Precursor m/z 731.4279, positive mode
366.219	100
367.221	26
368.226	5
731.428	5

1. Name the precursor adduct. [2M+H]+
2. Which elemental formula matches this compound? C22H27N3O2
3. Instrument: Bruker timsTOF Pro 2
4. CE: 20 eV
5. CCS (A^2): 281.6
